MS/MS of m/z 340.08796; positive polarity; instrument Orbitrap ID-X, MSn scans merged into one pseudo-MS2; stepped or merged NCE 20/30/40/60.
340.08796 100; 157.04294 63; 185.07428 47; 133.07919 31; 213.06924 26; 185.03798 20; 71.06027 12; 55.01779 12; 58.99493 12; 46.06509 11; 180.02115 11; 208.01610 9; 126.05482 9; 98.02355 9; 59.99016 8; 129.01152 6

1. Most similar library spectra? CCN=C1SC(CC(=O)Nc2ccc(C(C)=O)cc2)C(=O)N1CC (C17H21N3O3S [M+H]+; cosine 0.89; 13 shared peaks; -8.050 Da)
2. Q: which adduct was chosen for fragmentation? [M+H]+
3. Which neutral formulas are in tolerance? C15H18ClN3O2S (-0.4 ppm), C11H16F3N5S2 (+2.2 ppm), C23H14ClN (-2.3 ppm), C10H13ClF3N7O (-4.5 ppm); 48 CHNOPSFCl formulas within 5 ppm
4. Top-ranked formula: C15H18ClN3O2S
5. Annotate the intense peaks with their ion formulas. 213.06924 C9H13N2O2S+; 185.07428 C8H13N2OS+; 185.03798 C7H9N2O2S+; 157.04294 C6H9N2OS+; 133.07919 C5H13N2S+
6. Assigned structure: CCN=C1SC(C(=O)Nc2ccc(Cl)cc2)CC(=O)N1CC
